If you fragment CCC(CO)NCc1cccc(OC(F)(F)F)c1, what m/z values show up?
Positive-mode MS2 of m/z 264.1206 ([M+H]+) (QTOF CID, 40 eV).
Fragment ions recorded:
68.995; 3 = CF3+
83.029; 10
109.045; 50
175.037; 100 = C8H6F3O+
